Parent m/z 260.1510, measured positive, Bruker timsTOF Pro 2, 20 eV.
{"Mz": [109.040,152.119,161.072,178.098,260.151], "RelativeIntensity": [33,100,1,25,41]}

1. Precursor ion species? [M+H]+
2. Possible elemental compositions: C13H17N5O (+1.6 ppm), C10H18FN5O2 (-2.8 ppm), C13H25NS2 (+3.4 ppm); 8 CHNOPSFCl formulas within 10 ppm
3. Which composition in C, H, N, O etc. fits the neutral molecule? C13H17N5O
4. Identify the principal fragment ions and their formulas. 178.098 C9H12N3O+; 152.119 C8H14N3+; 109.040 C5H5N2O+
5. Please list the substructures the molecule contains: amide; piperidine; pyrazole
6. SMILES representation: Cc1[nH]ncc1C(=O)N1CCCC(c2ccn[nH]2)C1
